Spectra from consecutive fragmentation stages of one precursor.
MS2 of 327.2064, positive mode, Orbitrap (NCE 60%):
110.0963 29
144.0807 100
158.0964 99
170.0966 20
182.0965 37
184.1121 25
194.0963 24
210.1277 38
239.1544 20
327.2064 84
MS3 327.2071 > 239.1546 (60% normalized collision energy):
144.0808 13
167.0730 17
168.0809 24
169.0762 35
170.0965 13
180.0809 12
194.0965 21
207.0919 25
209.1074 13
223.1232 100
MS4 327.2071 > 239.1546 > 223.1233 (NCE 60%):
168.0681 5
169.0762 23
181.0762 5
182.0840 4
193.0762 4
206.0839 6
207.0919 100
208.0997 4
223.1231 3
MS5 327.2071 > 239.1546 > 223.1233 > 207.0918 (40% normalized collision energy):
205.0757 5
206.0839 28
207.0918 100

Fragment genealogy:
C20H27N2O2+ -(C4H8O2)-> C16H19N2+ -(CH4)-> C15H15N2+ -(CH4)-> C14H11N2+
ADDUCT	[M+H]+
FORMULA	C20H26N2O2
NP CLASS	Alkaloids; Tryptophan alkaloids; Corynanthe type
NAME	ajmaline
SMILES	CCC1C2CC3C4N(C)c5ccccc5C45CC(C2C5O)N3C1O
REPORTED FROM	Rauvolfia serpentina, Rauvolfia volkensii and others
